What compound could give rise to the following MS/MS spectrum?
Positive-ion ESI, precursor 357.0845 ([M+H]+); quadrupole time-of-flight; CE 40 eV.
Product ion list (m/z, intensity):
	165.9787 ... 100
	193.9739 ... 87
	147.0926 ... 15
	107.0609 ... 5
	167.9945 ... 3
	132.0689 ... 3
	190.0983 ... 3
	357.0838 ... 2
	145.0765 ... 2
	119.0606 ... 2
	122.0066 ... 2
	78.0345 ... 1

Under [M+H]+, neutral M equals 357.0845 - 1.0073 = 356.0772 Da.
134 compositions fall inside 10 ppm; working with C17H16N4OS2 (+1.9 ppm; RDBE 12).
Fragments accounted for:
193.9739 C8H4NOS2+, loss of C9H13N3
167.9945 C7H6NS2+, loss of C10H11N3O
165.9787 C7H4NS2+, loss of C10H13N3O
147.0926 C9H11N2+, loss of C8H6N2OS2
107.0609 C6H7N2+, loss of C11H10N2OS2
Fragment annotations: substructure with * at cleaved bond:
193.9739 *C(=O)c1cnc(-c2ccsc2)s1
167.9945 *c1cnc(-c2ccsc2)s1
165.9787 *c1cnc(-c2ccsc2)s1
147.0926 *C1CCN(c2ccccn2)C1
The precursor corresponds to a C17H16N4OS2 species with structure O=C(NC1CCN(c2ccccn2)C1)c1cnc(-c2ccsc2)s1.
